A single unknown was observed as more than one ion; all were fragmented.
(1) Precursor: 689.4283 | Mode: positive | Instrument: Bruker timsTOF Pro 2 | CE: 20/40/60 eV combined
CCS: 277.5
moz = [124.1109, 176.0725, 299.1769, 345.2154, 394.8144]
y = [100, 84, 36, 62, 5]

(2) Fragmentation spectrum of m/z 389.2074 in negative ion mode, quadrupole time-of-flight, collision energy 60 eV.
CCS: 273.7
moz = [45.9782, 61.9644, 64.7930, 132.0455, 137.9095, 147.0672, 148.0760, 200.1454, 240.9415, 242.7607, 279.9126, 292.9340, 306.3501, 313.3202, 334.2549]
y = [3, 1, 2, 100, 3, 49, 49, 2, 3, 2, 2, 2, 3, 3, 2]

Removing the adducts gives 344.2105 from 689.4283 as [2M+H]+; 344.2092 from 389.2074 as [M+HCOO]-.
Identify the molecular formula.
C20H28N2O3
Peak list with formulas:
from the [2M+H]+ precursor, 345.2154 C20H29N2O3+, 299.1769 C18H23N2O2+, 176.0725 C10H10NO2+, 124.1109 C8H14N+
Connectivity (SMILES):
CCOC1CC(NC(=O)Cc2ccc(NC(C)=O)cc2)C12CCCC2
